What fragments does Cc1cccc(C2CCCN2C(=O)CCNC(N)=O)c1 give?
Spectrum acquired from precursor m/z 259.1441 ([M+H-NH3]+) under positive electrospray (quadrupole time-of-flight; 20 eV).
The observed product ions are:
dominant, over 30%: 259.144 [C15H19N2O2+], 145.102 [C11H13+]
intermediate, 5 to 30%: 167.082 [C8H11N2O2+], 162.129 [C11H16N+], 127.051 [C5H7N2O2+], 105.071 [C8H9+], 70.065 [C4H8N+]
minor, up to 5%: 216.139 [C14H18NO+], 130.078 [C10H10+], 117.071 [C9H9+], 115.051 [C4H7N2O2+]
